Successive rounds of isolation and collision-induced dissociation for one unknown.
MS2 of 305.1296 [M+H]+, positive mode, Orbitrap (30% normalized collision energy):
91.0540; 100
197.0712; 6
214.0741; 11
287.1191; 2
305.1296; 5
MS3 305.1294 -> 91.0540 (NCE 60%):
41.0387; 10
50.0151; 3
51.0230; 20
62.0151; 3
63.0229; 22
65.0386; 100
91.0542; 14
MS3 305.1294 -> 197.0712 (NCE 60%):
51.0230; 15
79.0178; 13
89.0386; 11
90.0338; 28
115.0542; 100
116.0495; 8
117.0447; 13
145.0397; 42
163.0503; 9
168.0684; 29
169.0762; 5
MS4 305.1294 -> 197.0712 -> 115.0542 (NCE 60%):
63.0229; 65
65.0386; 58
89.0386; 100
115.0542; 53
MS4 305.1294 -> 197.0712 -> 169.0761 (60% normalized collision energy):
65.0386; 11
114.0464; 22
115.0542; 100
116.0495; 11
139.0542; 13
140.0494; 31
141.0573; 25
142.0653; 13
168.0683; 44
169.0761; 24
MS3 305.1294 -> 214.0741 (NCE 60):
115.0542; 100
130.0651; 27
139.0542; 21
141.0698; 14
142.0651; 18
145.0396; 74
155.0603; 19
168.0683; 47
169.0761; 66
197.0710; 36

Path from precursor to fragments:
C19H17N2O2+ -(C12H10N2O2)-> C7H7+
C19H17N2O2+ -(C7H8O)-> C12H9N2O+ -(CO)-> C11H9N2+
C19H17N2O2+ -(C7H7)-> C12H10N2O2+
- Formula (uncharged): C19H16N2O2
- Ontology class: Indazoles
- Best-matching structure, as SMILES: OCc1ccc(-c2nn(Cc3ccccc3)c3ccccc23)o1
- Proposed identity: yc-1
